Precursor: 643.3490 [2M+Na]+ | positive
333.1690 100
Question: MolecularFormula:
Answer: C18H22N4O
Question: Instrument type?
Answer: Bruker timsTOF Pro 2
Question: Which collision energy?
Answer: 20/40/60 eV combined
Question: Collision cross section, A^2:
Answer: 245.3
